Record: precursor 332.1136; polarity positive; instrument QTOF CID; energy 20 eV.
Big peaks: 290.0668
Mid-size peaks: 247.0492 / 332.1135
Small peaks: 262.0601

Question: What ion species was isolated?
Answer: [M+H]+
Question: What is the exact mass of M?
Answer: 331.1056
Question: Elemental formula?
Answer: C13H13F4N5O
Question: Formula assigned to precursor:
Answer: C13H14F4N5O+
Question: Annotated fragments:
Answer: 290.0668 C10H8F4N5O+
Question: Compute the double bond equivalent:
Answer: 8
Question: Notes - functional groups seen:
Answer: amide, benzene ring, trifluoromethyl, aryl fluoride
Question: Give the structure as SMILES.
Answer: CC(C)n1nnnc1-c1ccc(NC(=O)CC(F)(F)F)cc1F
